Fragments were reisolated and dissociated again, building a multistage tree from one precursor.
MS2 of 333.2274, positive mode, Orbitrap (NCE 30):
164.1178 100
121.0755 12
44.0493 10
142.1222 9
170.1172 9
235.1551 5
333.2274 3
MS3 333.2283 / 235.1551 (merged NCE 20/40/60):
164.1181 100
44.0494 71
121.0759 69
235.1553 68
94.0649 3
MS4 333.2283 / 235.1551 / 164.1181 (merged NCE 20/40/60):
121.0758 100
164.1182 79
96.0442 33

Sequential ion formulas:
C18H29N4O2+, minus C6H10O gives C12H19N4O+, minus C3H5NO gives C9H14N3+
{"adduct": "[M+H]+", "formula": "C18H28N4O2", "smiles": "CC(NC(=O)CC(C)(C)C)C(=O)N1CCN(c2ccccn2)CC1", "name": "3,3-DIMETHYL-N-{1-OXO-1-[4-(PYRIDIN-2-YL)PIPERAZIN-1-YL]PROPAN-2-YL}BUTANAMIDE"}
